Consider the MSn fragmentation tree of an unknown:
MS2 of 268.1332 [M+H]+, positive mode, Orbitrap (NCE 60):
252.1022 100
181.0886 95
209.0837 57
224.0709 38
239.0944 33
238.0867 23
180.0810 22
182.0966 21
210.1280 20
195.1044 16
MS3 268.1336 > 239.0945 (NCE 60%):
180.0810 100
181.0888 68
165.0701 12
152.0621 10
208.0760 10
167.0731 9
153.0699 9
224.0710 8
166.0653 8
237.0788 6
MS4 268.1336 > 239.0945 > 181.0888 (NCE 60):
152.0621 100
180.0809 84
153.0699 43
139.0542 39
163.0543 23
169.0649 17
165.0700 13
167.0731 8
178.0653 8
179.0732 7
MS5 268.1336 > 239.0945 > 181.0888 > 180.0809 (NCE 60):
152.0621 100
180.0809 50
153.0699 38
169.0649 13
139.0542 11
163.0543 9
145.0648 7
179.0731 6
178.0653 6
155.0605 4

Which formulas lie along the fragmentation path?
C17H18NO2+ -(C2H5)-> C15H13NO2+ -(C2H2O2)-> C13H11N+ -(H)-> C13H10N+
1. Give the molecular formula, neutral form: C17H17NO2
2. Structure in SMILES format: CCc1cccc2c1N(C)Cc1cc3c(cc1-2)OCO3
3. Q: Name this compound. HLY78
